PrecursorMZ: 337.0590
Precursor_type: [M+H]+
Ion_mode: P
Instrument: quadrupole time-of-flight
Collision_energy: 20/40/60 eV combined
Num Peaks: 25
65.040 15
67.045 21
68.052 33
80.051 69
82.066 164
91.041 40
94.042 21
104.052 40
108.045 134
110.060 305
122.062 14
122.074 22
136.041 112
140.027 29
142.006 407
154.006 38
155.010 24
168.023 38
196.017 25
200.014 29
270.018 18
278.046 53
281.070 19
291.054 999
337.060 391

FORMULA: C15H13ClN2O5
FRAGMENTS: 291.054 C14H12ClN2O3+; 142.006 C6H5ClNO+; 110.060 C6H8NO+; 108.045 C6H6NO+; 82.066 C5H8N+
SMILES: c1cc(OCC(=O)O)c(Cl)cc1NC(=O)c1cc(C2CC2)no1
